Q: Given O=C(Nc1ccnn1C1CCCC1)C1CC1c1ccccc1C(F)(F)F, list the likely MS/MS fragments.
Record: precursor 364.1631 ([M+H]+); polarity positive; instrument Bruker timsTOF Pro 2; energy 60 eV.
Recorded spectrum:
mz,intensity,formula
82.0402,42,C3H4N3+
84.0558,95,C3H6N3+
110.0352,81,C4H4N3O+
115.0546,54,C9H7+
127.0545,40,C10H7+
144.0572,61,
145.0452,92,
165.0513,100,
181.0766,43,
193.0462,98,
195.0422,46,
208.0866,43,
